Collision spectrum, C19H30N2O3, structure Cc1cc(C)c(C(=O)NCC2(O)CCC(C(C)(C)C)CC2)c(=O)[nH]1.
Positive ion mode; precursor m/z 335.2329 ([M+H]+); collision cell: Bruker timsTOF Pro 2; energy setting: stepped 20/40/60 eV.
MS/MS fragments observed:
major: 150.055 [C8H8NO2+]	317.223 [C19H29N2O2+]. moderate: 94.066 [C6H8N+]	167.082 [C8H11N2O2+]. minor: 95.086 [C7H11+].
CCS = 186.0
